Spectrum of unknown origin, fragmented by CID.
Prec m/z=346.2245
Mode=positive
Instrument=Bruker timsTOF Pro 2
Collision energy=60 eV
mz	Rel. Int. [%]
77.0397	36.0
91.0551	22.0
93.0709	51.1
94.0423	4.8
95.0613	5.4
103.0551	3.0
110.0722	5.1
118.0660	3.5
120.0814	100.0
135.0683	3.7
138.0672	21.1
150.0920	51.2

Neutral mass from [M+H]+: 346.2245 - 1.0073 = 345.2172 Da.
Elemental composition C18H27N5O2 (+2.2 ppm, RDBE 8), picked from 19 formulas within 10 ppm.
Candidate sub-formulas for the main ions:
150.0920 C9H12NO+, loss of C9H16N4O
138.0672 C6H8N3O+, loss of C12H20N2O
135.0683 C6H7N4+, loss of C12H21NO2
120.0814 C8H10N+, loss of C10H18N4O2
110.0722 C5H8N3+, loss of C13H20N2O2
95.0613 C5H7N2+, loss of C13H21N3O2
91.0551 C7H7+, loss of C11H21N5O2
Each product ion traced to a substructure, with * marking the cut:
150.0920 *Cc1ncc(C)c(OC)c1C
138.0672 *C(=O)Nc1c(C)nn(*)c1C
120.0814 *Cc1ncc(C)c(*)c1C
110.0722 *Nc1c(C)nn(*)c1C
So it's COc1c(C)cnc(CNC(=O)Nc2c(C)nn(C(C)C)c2C)c1C, which fits C18H27N5O2.
